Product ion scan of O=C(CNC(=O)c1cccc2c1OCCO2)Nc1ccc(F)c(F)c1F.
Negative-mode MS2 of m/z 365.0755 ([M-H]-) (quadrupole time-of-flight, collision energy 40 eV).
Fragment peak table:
strong (>30%): 154.0107 146.0221
medium (5-30%): 174.0554
weak (<5%): 190.0145 106.0098 300.0345 218.0451
